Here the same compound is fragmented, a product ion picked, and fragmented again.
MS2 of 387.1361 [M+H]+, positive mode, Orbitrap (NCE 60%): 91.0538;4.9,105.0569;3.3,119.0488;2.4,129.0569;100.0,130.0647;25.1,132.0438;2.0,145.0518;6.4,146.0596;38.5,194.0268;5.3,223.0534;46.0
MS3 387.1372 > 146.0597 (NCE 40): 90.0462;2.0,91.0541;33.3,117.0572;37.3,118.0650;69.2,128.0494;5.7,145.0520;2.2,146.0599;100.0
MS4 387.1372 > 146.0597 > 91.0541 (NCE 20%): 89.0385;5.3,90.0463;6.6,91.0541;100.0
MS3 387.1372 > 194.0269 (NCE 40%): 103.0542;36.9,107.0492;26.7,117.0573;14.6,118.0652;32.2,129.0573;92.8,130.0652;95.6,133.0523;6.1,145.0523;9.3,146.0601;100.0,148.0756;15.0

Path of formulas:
C20H23N2O4S+ -(C11H15NO3S)-> C9H8NO+ -(C2HNO)-> C7H7+
C20H23N2O4S+ -(C11H15NO2)-> C9H8NO2S+
{"formula": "C20H22N2O4S", "smiles": "CCOc1ccc(C(CO)N(C)S(=O)(=O)c2cccc3cnccc23)cc1", "name": "N-[1-(4-ethoxyphenyl)-2-hydroxyethyl]-N-methylisoquinoline-5-sulfonamide"}
